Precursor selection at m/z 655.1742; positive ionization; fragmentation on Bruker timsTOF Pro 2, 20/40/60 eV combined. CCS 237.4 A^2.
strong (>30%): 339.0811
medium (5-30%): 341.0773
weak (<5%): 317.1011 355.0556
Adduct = [2M+Na]+
Formula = C13H20N2O3S2
Precursor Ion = C26H40N4NaO6S4+
